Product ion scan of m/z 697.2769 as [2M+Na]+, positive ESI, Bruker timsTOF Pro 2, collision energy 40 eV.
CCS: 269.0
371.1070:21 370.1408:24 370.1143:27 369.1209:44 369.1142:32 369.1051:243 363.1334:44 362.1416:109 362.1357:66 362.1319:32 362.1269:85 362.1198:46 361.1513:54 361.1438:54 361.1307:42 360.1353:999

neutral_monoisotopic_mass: 337.1445. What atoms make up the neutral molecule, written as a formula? C18H24ClNO3.
